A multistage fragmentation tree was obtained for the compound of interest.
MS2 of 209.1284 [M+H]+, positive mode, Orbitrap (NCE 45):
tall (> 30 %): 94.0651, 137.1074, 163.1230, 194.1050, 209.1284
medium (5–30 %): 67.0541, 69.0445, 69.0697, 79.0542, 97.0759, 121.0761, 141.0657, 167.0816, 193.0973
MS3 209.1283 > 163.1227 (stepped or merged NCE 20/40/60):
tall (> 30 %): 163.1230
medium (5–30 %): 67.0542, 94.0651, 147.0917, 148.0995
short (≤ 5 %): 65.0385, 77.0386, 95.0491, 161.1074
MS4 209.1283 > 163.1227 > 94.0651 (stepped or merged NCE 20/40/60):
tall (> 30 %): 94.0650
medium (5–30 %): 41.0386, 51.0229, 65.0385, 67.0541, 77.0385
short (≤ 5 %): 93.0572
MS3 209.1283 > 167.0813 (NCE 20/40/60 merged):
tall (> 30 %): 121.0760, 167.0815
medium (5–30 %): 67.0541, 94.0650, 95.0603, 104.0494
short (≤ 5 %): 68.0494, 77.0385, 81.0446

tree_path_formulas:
C11H17N2O2+ -(CH2O2)-> C10H15N2+ -(C4H7N)-> C6H8N+
C11H17N2O2+ -(C3H6)-> C8H11N2O2+
1. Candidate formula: C11H16N2O2
2. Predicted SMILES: c1(C(C)C)nc2c([nH]1)CC(C(=O)O)CC2
